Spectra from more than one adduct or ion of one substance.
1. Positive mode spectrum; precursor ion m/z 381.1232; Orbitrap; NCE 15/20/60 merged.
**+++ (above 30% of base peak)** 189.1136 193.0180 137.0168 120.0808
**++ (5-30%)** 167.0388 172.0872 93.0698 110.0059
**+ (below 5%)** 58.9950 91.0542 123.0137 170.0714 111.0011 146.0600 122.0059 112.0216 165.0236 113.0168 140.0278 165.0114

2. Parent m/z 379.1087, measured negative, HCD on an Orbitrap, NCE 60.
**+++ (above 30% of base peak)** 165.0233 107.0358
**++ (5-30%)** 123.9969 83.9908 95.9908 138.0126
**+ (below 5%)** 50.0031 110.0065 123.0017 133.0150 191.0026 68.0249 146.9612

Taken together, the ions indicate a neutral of 380.1159 from 381.1232 as [M+H]+; 380.1160 from 379.1087 as [M-H]-.
Which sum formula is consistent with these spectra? C17H16N8OS
Top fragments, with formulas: from the [M-H]- precursor, 191.0026 C7H3N4OS-; 165.0233 C6H5N4S-; 107.0358 C4H3N4-; 83.9908 C3H2NS-; 50.0031 C3N-
Structure, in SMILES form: O=C(NCc1ccccc1Cn1cncn1)Nc1cn[nH]c1-c1nccs1
